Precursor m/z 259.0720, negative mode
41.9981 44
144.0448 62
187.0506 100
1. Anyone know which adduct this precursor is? [M-H]-
2. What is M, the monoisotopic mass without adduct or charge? 260.0797
3. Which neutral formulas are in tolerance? C13H12N2O4 (-1.7 ppm), C8H12F4N2O3 (+3.4 ppm), C13H18ClFS (-3.5 ppm), C6H18ClN4O3P (-4.7 ppm); 10 CHNOPSFCl formulas within 5 ppm
4. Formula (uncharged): C13H12N2O4
5. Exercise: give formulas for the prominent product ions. 187.0506 C10H7N2O2-, 144.0448 C9H6NO-, 41.9981 CNO-
6. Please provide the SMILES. c12ccccc1c(=O)[nH]c(C(=O)NCCC(=O)O)c2
7. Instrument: Orbitrap ID-X
8. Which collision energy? 30% (normalized)
